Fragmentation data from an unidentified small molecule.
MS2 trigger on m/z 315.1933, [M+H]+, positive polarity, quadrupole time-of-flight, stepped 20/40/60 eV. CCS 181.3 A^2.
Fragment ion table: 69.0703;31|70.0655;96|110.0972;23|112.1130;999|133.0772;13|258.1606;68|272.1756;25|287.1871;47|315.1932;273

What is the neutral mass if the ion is [M+H]+? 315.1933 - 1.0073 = 314.1860 Da.
formula_candidates=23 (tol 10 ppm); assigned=C16H22N6O; error=+1.6 ppm; rdbe=9
Breaking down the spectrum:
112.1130 C7H14N+, loss of C9H9N5O
70.0655 C4H8N+, loss of C12H15N5O
69.0703 C5H9+, loss of C11H14N6O
Q: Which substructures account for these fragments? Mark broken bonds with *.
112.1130 *CN1CCC(C)CC1
We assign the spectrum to N-[3-(1-methyl-1H-1,2,3,4-tetrazol-5-yl)phenyl]-2-(4-methylpiperidin-1-yl)acetamide, formula C16H22N6O, SMILES CC1CCN(CC(=O)Nc2cccc(-c3nnnn3C)c2)CC1.
